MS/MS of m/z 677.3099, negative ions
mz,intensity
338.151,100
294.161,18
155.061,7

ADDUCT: [2M-H]-
FORMULA: C19H21N3O3
SMILES: O=C(O)CCC1CCCCN1C(=O)c1cnc(-c2ccccc2)nc1
INSTRUMENT: Bruker timsTOF Pro 2
COLLISION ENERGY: 40 eV
CCS: 252.3
